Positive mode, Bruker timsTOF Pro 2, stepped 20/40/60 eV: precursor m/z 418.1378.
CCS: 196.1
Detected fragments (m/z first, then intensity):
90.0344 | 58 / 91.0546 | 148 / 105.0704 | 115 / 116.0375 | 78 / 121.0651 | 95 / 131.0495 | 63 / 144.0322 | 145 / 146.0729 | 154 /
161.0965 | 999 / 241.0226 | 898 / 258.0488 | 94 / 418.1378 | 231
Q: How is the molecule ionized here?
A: [M+H]+
Q: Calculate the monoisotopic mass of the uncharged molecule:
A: 417.1300
Q: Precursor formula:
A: C21H19F3N3O3+
Q: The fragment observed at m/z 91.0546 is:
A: C7H7+
Q: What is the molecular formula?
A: C21H18F3N3O3
Q: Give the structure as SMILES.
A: c1(C(F)(F)F)nc(-c2cccc(C(=O)NCC3(c4ccccc4OC)CC3)c2)no1
